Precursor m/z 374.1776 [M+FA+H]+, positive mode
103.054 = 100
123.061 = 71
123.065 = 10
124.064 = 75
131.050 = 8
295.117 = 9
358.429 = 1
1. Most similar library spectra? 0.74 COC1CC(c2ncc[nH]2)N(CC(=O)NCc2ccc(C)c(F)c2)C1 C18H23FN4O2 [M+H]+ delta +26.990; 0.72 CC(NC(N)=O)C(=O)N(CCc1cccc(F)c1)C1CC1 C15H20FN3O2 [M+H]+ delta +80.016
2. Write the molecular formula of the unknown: C20H22FNO2
3. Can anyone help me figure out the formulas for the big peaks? 123.061 C8H8F+; 103.054 C8H7+
4. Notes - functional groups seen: amide, alcohol, benzene ring, aryl fluoride
5. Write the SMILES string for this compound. Cc1ccc(F)c(CN(C)C(=O)C2(O)CCc3ccccc3C2)c1
6. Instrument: Bruker timsTOF Pro 2
7. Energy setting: 60 eV
